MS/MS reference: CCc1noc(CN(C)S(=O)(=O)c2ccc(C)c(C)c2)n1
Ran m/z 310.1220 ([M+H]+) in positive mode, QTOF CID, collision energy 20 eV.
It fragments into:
Product m/z	Int.
105.0706	22
133.0765	2
140.0825	2
169.0323	81
212.0745	100
310.1230	15
Ion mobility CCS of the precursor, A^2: 170.6
